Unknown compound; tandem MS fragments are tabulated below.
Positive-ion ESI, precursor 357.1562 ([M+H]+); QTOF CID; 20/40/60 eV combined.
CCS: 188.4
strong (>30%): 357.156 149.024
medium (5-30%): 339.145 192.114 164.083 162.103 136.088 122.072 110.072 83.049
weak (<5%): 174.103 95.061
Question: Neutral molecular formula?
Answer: C18H20N4O4
Question: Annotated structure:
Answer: Cc1nccc(NC2COCCC2NC(=O)c2cccc3c2OCO3)n1
